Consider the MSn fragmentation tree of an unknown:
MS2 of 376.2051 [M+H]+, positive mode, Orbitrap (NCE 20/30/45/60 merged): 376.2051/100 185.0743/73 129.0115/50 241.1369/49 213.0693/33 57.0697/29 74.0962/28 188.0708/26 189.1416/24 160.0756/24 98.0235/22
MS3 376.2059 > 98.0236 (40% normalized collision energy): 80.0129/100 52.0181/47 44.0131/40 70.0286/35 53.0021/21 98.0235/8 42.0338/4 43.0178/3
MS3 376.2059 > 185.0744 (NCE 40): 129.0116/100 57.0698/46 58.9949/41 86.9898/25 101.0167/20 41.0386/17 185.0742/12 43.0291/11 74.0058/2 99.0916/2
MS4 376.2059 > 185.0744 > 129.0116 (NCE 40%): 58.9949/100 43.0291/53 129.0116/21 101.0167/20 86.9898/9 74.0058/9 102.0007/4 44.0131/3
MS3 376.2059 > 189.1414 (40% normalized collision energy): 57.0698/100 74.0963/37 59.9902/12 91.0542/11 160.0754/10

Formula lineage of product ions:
C20H30N3O2S+ -(C16H26N2S)-> C4H4NO2+
C20H30N3O2S+ -(C12H17NO)-> C8H13N2OS+ -(C4H8)-> C4H5N2OS+
C20H30N3O2S+ -(C11H9NO2)-> C9H21N2S+
Formula	C20H29N3O2S
Smiles	C1(=O)C(CC(=O)Nc2cccc(C)c2)SC(=NCCCC)N1CCCC
